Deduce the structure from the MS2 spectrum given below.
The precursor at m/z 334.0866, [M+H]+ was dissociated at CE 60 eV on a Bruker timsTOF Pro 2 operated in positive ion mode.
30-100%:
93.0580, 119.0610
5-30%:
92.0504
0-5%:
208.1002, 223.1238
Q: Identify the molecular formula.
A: C15H15N3O4S
Q: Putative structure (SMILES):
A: Cc1ccc(C)c(S(=O)(=O)N2CCc3cnccc32)c1[N+](=O)[O-]
Q: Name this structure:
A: 1-(3,6-dimethyl-2-nitrobenzenesulfonyl)-1H,2H,3H-pyrrolo[3,2-c]pyridine
